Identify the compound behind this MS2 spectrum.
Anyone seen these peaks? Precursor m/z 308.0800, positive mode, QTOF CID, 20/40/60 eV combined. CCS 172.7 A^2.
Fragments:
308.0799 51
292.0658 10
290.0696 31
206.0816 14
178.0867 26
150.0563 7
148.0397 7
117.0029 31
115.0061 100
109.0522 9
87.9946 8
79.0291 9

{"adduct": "[M+H]+", "formula": "C14H14ClN3O3", "name": "2-(4-chloro-1H-pyrazol-1-yl)-N-(3,4-dihydro-2H-1,5-benzodioxepin-7-yl)acetamide", "smiles": "O=C(Cn1cc(Cl)cn1)Nc1ccc2c(c1)OCCCO2"}
